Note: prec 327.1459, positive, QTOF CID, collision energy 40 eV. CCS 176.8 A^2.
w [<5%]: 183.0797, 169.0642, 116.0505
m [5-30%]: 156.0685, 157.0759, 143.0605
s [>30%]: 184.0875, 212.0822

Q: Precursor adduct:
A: [M+H]+
Q: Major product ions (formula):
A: 212.0822 C12H10N3O+, 184.0875 C11H10N3+, 157.0759 C10H9N2+, 156.0685 C10H8N2+, 143.0605 C9H7N2+
Q: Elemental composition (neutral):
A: C17H18N4O3
Q: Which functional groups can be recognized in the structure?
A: carboxylic acid, amide, aniline nitrogen, benzene ring, pyrrolidine
Q: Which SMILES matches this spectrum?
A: Cc1ccc(Nc2cccc(C(=O)N3CCC(C(=O)O)C3)c2)nn1
Q: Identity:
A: 1-{3-[(6-methylpyridazin-3-yl)amino]benzoyl}pyrrolidine-3-carboxylic acid
